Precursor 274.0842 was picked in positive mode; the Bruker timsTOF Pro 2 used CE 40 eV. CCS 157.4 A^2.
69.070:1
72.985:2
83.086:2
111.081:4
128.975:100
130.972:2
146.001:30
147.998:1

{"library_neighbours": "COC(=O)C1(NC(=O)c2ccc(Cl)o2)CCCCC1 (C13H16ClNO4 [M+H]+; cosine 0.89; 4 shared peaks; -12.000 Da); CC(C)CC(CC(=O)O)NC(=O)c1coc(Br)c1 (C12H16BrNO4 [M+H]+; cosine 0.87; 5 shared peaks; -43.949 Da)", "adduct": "[M+H]+", "formula": "C12H16ClNO4", "smiles": "CCC(CC)(CC(=O)O)NC(=O)c1ccc(Cl)o1"}
